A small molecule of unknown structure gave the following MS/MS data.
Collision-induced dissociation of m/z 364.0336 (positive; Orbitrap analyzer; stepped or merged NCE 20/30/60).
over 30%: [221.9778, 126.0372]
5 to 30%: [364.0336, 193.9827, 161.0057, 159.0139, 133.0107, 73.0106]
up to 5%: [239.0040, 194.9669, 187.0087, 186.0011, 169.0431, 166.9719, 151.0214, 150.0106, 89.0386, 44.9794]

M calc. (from [M+H]+): 364.0336 - 1.0073 = 363.0263 Da
Taking C16H14ClN3OS2 from the 74 candidates at 5 ppm (-1.0 ppm error, RDBE 11).
Explaining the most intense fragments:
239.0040 C10H8ClN2OS+, loss of C6H7NS
221.9778 C10H5ClNOS+, loss of C6H10N2S
193.9827 C9H5ClNS+, loss of C7H10N2OS
159.0139 C9H5NS+, loss of C7H10ClN2OS
126.0372 C6H8NS+, loss of C10H7ClN2OS
Here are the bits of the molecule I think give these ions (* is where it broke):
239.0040 *NC(=O)c1sc(Cl)nc1-c1ccccc1
221.9778 *C(=O)c1sc(Cl)nc1-c1ccccc1
193.9827 *c1sc(Cl)nc1-c1ccccc1
159.0139 *c1nc(-c2ccccc2)c(*)s1
What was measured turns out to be C(=O)(NCCc1nc(C)cs1)c1sc(Cl)nc1-c1ccccc1, i.e. C16H14ClN3OS2.
What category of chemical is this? Azoles / Thiazoles
